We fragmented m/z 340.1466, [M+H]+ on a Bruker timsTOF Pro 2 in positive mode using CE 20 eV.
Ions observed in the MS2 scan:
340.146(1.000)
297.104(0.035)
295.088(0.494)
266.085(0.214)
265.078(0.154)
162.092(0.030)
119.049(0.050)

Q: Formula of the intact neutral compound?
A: C19H18FN3O2
Q: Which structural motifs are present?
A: amide; tertiary amine; benzene ring; aryl fluoride
Q: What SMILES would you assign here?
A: CN(C)Cc1cccc(C(=O)Nc2cc(-c3ccccc3F)on2)c1
